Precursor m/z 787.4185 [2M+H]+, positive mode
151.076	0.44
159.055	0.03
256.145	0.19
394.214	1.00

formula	C23H27N3O3
fragments	394.214 C23H28N3O3+, 256.145 C15H18N3O+, 151.076 C9H11O2+
smiles	c1(OC)ccc(CN(CC2CCC2)C(=O)Cc2c[nH]c3ncccc23)c(OC)c1
instrument	Bruker timsTOF Pro 2
collision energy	40 eV
ccs	285.9
